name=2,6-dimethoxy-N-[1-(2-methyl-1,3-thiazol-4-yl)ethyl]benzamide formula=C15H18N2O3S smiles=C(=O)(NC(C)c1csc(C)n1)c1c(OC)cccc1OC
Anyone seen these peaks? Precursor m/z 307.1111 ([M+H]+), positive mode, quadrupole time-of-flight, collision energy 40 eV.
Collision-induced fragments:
107.013, 0.040
122.037, 0.078 = C7H6O2+
126.038, 0.043 = C6H8NS+
150.032, 0.268 = C8H6O3+
165.055, 1.000 = C9H9O3+
